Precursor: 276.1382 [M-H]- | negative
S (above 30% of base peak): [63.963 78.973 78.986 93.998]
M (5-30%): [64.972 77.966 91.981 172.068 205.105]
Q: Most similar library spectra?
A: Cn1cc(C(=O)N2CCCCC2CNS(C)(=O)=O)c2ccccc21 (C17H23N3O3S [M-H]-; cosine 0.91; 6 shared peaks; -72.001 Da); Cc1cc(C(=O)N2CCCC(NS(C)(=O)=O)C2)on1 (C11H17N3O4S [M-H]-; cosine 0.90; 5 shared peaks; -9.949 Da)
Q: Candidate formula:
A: C11H23N3O3S
Q: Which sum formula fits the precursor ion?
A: C11H22N3O3S-
Q: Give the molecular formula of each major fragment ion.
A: 93.998 CH4NO2S-, 78.986 CH3O2S-, 78.973 HNO2S-, 64.972 HO2S-, 63.963 O2S-
Q: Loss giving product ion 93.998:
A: C10H18N2O
Q: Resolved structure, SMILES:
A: CCNC(=O)N1CCCCC1CCNS(C)(=O)=O
Q: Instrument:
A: Bruker timsTOF Pro 2
Q: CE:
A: 60 eV
Q: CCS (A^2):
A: 164.5
